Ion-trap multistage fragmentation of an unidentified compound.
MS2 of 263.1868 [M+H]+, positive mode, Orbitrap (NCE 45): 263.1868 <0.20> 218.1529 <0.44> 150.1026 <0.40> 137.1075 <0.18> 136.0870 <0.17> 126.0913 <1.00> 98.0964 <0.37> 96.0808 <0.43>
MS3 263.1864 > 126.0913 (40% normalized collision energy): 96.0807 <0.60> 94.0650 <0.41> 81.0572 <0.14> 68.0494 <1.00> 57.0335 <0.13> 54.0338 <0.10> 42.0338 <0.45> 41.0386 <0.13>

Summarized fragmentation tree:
C14H23N4O+ -(C7H11N3)-> C7H12NO+
{"formula": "C14H22N4O", "smiles": "CC1CN(C2COC2)CC(C)N1c1ccc(N)nc1"}
